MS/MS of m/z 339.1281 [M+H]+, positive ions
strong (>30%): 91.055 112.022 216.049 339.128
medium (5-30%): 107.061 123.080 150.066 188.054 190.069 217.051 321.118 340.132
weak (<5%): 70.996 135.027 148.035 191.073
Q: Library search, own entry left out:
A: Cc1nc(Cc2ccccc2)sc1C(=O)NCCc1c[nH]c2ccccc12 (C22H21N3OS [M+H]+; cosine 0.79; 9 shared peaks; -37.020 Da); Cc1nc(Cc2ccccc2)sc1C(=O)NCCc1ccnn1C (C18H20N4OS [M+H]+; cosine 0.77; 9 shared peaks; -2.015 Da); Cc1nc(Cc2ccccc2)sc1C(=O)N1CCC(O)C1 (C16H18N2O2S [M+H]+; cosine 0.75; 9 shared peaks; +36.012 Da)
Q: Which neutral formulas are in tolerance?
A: C18H24ClO2P (+1.7 ppm), C18H18N4OS (+2.0 ppm), C17H23ClN2OS (-3.4 ppm); 69 CHNOPSFCl formulas within 10 ppm
Q: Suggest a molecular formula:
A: C18H18N4OS
Q: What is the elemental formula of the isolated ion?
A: C18H19N4OS+
Q: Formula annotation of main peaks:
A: 216.049 C12H10NOS+; 112.022 C5H6NS+; 91.055 C7H7+
Q: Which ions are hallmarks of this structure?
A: 91.055 = benzyl/tropylium
Q: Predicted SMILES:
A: Cc1nccc(CNC(=O)c2sc(Cc3ccccc3)nc2C)n1
Q: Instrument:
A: Bruker timsTOF Pro 2
Q: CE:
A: stepped 20/40/60 eV
Q: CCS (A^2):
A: 187.3
